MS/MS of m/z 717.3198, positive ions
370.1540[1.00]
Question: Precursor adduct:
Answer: [2M+Na]+
Question: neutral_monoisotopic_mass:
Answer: 347.1645
Question: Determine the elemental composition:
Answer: C18H22FN3O3
Question: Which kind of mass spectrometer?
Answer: Bruker timsTOF Pro 2
Question: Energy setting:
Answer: 20 eV
Question: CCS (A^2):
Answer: 248.5
